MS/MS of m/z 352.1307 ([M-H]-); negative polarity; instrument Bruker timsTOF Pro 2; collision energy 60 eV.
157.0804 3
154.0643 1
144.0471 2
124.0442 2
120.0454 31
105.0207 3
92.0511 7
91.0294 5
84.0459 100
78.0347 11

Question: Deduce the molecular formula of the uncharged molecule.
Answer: C19H19N3O4
Question: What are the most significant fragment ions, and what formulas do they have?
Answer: 92.0511 C6H6N-; 91.0294 C5H3N2-; 84.0459 C4H6NO-; 78.0347 C5H4N-
Question: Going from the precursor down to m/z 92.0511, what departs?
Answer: C13H12N2O4
Question: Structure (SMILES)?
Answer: O=C(O)c1cccc(C(=O)NC(CN2CCCC2=O)c2ccccc2)n1
